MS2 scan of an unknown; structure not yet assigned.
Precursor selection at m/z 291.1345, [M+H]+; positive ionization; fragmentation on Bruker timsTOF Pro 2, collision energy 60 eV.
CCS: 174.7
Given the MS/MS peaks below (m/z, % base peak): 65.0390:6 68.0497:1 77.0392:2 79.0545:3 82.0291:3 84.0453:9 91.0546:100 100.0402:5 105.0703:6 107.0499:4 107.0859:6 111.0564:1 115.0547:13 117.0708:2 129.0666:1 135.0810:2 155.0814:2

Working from [M+H]+: M = 291.1345 - 1.0073 = 290.1272 Da.
For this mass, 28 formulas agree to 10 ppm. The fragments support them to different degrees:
C8H18N8O2S -0.4 ppm, 91%
C15H18N2O4 +2.0 ppm, 100%
C9H19N6O3P +5.5 ppm, 92%
C13H15FN6O -6.6 ppm, 97%
C8H15FN8O3 +7.3 ppm, 100%
Tie-break: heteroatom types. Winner C15H18N2O4 (+2.0 ppm, RDBE 8); runner-up C8H15FN8O3 needs more element kinds.
Can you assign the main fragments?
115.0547 C9H7+, loss of C6H12N2O4
107.0859 C8H11+, loss of C7H8N2O4
105.0703 C8H9+, loss of C7H10N2O4
91.0546 C7H7+, loss of C8H12N2O4
84.0453 C4H6NO+, loss of C11H13NO3
Compound: Cc1ccc(OC(C)C(=O)N2CC3(CNC(=O)O3)C2)cc1; Formula: C15H18N2O4
No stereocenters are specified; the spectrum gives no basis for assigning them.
